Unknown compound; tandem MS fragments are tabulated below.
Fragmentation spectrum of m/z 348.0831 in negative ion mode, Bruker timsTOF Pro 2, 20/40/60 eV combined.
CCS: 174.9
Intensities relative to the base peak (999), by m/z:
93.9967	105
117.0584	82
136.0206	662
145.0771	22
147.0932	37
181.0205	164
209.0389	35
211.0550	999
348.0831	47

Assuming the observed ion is [M-H]-, M is 348.0831 + 1.0073 = 349.0904 Da.
Accurate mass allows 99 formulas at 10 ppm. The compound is C16H16FN3O3S (+2.1 ppm, 10 rings plus double bonds).
Explained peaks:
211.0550 C9H11N2O2S-, loss of C7H4FNO
209.0389 C9H9N2O2S-, loss of C7H6FNO
136.0206 C7H3FNO-, loss of C9H12N2O2S
117.0584 C8H7N-, loss of C8H8FN2O3S
93.9967 CH4NO2S-, loss of C15H11FN2O
These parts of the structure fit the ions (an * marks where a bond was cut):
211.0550 *N1CCc2ccc(S(=O)(=O)NC)cc21
209.0389 *N1CCc2ccc(S(=O)(=O)NC)cc21
136.0206 *C(=O)Cc1ncccc1F
117.0584 *c1ccc2c(c1)N(*)CC2
The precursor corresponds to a C16H16FN3O3S species with structure CNS(=O)(=O)c1ccc2c(c1)N(C(=O)Cc1ncccc1F)CC2.
